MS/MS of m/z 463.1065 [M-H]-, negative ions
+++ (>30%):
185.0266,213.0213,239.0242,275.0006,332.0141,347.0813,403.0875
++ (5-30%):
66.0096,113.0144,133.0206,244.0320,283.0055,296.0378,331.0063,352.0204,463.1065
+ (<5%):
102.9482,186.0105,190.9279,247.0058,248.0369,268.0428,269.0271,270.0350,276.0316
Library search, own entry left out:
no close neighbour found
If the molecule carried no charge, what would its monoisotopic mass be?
464.1151
Which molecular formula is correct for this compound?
C18H18ClF5N6O
Index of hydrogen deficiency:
10
Which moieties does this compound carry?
secondary amine, benzene ring, pyrimidine, trifluoromethyl, aryl fluoride, aryl chloride
SMILES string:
CNCCCOc1cc(F)c(-c2c(Cl)nc3ncnn3c2NC(C)C(F)(F)F)c(F)c1
Give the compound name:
Cevipabulin
Instrument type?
Orbitrap ID-X, MSn scans merged into one pseudo-MS2
CE:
NCE 20/30/40/60 merged
